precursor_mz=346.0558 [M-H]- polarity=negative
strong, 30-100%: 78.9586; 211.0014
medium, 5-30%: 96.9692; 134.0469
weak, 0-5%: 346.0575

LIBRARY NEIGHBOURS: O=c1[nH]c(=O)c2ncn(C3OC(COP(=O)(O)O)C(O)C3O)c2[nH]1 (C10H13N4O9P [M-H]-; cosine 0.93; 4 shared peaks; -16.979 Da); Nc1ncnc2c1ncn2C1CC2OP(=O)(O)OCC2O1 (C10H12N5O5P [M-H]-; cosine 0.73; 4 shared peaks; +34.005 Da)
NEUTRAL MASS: 347.0631
FORMULA: C10H14N5O7P
FRAGMENTS: 211.0014 C5H8O7P-; 134.0469 C5H4N5-; 96.9692 H2O4P-; 78.9586 O3P-
NP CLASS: Carbohydrates / Nucleosides
NAME: 3'-Adenylic acid
SMILES: Nc1ncnc2c1ncn2C1OC(CO)C(OP(=O)(O)O)C1O
INSTRUMENT: Orbitrap ID-X
COLLISION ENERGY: NCE 30
